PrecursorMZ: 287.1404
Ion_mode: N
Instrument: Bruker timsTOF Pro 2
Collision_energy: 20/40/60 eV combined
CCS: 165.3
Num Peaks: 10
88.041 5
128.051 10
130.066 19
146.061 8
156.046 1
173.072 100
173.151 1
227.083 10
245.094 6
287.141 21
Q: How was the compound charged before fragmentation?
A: [M-H]-
Q: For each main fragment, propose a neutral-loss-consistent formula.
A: 245.094 C13H13N2O3-, 227.083 C13H11N2O2-, 173.072 C10H9N2O-, 130.066 C9H8N-, 128.051 C9H6N-, 88.041 C3H6NO2-
Q: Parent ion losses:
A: C3H6 (propene) to 245.094
Q: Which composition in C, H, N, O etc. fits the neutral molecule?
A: C16H20N2O3
Q: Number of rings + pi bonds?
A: 8
Q: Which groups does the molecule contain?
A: ester; amide; benzene ring; indole
Q: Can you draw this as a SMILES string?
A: CC(C)OC(=O)CCNC(=O)Cc1c[nH]c2ccccc12
